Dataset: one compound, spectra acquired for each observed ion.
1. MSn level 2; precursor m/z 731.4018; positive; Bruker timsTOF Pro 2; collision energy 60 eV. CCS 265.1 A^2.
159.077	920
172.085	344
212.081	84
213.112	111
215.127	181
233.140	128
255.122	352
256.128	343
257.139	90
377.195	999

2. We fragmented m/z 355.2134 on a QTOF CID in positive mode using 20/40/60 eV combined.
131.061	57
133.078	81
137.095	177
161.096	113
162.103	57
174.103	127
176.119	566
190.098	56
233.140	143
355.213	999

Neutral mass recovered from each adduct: 354.2063 from 731.4018 as [2M+Na]+; 354.2061 from 355.2134 as [M+H]+.
1. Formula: C20H26N4O2
2. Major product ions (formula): from the [2M+Na]+ precursor, 377.195 C20H26N4NaO2+; 255.122 C12H16N4NaO+; 215.127 C10H16N4Na+; 172.085 C8H11N3Na+; 159.077 C9H12NaO+
3. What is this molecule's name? 1-{2-[6-(dimethylamino)pyridazin-3-yl]pyrrolidin-1-yl}-2-(2,6-dimethylphenoxy)ethan-1-one
4. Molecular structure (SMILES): Cc1cccc(C)c1OCC(=O)N1CCCC1c1ccc(N(C)C)nn1
